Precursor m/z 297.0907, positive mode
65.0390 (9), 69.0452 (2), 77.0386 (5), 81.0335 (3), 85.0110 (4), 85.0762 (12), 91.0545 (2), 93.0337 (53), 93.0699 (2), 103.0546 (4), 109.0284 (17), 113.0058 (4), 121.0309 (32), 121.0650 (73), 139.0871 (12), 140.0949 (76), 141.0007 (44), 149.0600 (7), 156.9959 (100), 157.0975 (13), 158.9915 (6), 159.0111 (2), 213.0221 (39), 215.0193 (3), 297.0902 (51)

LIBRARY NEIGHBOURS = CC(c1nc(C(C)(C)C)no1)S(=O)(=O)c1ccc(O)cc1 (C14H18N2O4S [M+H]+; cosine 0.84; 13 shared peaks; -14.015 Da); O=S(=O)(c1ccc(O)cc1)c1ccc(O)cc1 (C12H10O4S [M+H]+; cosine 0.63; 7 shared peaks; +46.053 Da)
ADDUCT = [M+H]+
FORMULA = C13H16N2O4S
FRAGMENTS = 156.9959 C6H5O3S+, 140.0949 C7H12N2O+, 93.0337 C6H5O+
DIAGNOSTIC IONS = 77.0386 = phenyl
RDBE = 7
SMILES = CC(C)c1noc(C(C)S(=O)(=O)c2ccc(O)cc2)n1
NAME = 4-{1-[3-(propan-2-yl)-1,2,4-oxadiazol-5-yl]ethanesulfonyl}phenol
INSTRUMENT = Bruker timsTOF Pro 2
COLLISION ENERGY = 20/40/60 eV combined
CCS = 164.2
